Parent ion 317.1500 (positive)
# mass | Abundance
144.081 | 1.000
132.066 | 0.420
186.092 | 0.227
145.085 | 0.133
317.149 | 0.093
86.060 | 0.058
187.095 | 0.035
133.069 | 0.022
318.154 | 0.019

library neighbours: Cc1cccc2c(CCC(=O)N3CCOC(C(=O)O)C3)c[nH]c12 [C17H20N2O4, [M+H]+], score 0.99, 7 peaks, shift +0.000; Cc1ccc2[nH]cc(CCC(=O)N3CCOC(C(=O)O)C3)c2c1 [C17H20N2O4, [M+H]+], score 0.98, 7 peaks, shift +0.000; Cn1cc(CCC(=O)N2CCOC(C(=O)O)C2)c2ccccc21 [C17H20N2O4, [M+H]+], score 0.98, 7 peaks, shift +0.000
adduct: [M+H]+
candidate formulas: C10H26ClN4O3P (-1.2 ppm), C17H20N2O4 (+1.3 ppm), C12H21ClN6O2 (+4.0 ppm), C12H26FO6P (-7.5 ppm); 46 CHNOPSFCl formulas within 10 ppm
formula: C17H20N2O4
smiles: Cc1cccc2c(CCC(=O)N3CCOCC3C(=O)O)c[nH]c12
instrument: Bruker timsTOF Pro 2
collision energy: 20 eV
ccs: 169.0
